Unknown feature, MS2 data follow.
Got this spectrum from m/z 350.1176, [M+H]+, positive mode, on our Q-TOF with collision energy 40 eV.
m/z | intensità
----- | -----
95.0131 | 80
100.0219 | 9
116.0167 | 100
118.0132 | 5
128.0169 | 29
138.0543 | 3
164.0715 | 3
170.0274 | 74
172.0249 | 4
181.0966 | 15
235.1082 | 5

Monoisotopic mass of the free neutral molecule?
349.1096
Any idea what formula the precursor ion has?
C16H20N3O4S+
Propose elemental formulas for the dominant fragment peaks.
235.1082 C12H15N2O3+; 181.0966 C9H13N2O2+; 170.0274 C7H8NO2S+; 128.0169 C5H6NOS+; 116.0167 C4H6NOS+; 100.0219 C4H6NS+; 95.0131 C5H3O2+
How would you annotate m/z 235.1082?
C12H15N2O3+
Seeing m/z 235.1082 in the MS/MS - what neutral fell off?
C4H5NOS
Which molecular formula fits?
C16H19N3O4S
How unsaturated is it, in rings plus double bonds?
9
Which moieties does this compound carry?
amide, piperazine, furan, thiazole
Annotation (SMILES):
Cc1csc(=O)n1CCC(=O)N1CCN(C(=O)c2ccoc2)CC1
Putative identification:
3-{3-[4-(furan-3-carbonyl)piperazin-1-yl]-3-oxopropyl}-4-methyl-2,3-dihydro-1,3-thiazol-2-one
